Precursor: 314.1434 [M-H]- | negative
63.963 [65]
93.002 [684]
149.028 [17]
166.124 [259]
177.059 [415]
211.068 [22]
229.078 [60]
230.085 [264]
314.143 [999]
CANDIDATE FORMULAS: C15H25NO4S (+0.8 ppm), C12H26FNO5S (-2.8 ppm), C13H22FN5OS (-7.1 ppm), C14H28Cl2FNO (-8.0 ppm); 32 CHNOPSFCl formulas within 10 ppm
FORMULA: C15H25NO4S
SMILES: CC(C(=O)NCC1(C2CC2)CC1)S(=O)(=O)C1CCOCC1
INSTRUMENT: Bruker timsTOF Pro 2
COLLISION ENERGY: 20/40/60 eV combined
CCS: 177.0
